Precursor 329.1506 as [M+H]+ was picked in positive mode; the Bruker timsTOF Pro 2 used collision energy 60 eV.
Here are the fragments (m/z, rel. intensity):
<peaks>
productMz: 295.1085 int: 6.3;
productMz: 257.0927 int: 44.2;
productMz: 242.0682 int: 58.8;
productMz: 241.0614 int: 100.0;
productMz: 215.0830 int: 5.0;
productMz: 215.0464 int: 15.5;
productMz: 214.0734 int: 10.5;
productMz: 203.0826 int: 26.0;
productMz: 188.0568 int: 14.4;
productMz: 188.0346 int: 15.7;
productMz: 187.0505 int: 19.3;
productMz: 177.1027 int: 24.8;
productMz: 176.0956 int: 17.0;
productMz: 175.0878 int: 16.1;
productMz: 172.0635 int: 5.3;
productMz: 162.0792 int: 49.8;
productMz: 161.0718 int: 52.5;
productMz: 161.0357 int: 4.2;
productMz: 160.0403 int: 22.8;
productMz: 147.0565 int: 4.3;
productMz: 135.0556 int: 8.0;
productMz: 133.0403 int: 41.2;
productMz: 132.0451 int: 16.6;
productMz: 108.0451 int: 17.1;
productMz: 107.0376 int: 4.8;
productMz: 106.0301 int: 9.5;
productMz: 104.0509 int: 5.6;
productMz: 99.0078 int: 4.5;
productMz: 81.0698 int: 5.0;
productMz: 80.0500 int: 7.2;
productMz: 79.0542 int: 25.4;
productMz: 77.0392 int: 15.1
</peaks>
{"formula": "C18H20N2O4", "smiles": "OC(=O)C1CC=CCC1C(=O)Nc1ccc2oc(C(C)C)nc2c1"}
